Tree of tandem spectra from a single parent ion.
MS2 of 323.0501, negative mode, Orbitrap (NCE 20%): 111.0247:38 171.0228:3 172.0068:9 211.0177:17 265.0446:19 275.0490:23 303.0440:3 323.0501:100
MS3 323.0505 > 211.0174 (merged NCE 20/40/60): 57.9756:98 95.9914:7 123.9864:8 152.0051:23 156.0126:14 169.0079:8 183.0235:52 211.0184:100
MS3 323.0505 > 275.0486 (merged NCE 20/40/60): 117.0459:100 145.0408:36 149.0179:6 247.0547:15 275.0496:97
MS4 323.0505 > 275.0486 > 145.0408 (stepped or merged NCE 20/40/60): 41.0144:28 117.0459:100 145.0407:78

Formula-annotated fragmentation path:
C14H12FN2O4S- -(C6H5FO)-> C8H7N2O3S-
C14H12FN2O4S- -(CHFO)-> C13H11N2O3S-
Question: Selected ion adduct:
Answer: [M-H]-
Question: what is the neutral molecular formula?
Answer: C14H13FN2O4S
Question: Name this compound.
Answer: methyl 2-{[(2-fluorophenoxy)acetyl]amino}-4-methyl-1,3-thiazole-5-carboxylate
Question: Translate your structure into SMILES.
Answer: COC(=O)c1sc(NC(=O)COc2ccccc2F)nc1C
